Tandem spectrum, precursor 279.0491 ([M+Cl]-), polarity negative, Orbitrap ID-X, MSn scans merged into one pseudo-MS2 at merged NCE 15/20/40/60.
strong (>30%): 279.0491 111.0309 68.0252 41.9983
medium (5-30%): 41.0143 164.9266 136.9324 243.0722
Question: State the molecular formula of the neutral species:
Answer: C8H12N4O5
Question: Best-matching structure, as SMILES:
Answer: NC(=O)c1ncn(C2OC(CO)C(O)C2O)n1
Question: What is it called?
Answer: ribavirin
Question: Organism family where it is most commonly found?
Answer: Trichocomaceae
